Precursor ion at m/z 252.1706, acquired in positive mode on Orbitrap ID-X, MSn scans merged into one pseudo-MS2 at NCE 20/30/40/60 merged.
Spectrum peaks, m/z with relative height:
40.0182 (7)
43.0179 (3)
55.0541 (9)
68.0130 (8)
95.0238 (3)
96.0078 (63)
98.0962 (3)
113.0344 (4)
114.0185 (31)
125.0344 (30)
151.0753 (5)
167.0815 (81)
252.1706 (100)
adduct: [M+H]+
neutral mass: 251.1634
precursor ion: C13H22N3O2+
fragments: 167.0815 C8H11N2O2+, 125.0344 C5H5N2O2+, 113.0344 C4H5N2O2+, 96.0078 C4H2NO2+, 68.0130 C3H2NO+, 55.0541 C4H7+, 43.0179 C2H3O+, 40.0182 C2H2N+
neutral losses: C5H11N (piperidine) to 167.0815
formula: C13H21N3O2
rdbe: 5
groups: amide; tertiary amine; piperidine
smiles: CC(CNC(=O)c1cocn1)CN1CCCCC1
